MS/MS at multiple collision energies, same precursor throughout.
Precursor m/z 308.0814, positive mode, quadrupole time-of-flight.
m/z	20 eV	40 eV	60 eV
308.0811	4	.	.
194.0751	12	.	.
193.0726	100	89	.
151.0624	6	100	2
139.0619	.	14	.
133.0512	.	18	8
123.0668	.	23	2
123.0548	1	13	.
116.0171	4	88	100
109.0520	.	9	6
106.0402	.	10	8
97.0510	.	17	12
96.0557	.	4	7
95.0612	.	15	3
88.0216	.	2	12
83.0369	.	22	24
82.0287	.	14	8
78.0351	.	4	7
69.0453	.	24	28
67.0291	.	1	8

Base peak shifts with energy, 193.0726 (C8H9N4O2+) first, then 116.0171 (C4H6NOS+) at the top of the ramp.
Q: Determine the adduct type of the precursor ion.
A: [M+H]+
Q: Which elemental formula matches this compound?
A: C12H13N5O3S
Q: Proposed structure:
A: Cc1nc(Cc2noc(CCn3c(C)csc3=O)n2)no1
